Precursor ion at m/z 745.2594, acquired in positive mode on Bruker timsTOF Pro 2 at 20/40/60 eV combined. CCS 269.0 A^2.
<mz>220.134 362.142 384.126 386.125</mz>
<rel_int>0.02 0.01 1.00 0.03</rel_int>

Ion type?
[2M+Na]+
What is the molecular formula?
C19H23NO4S
Molecular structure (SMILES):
CN(C(=O)c1occc1CS(=O)(=O)c1ccccc1)C1CCCCC1
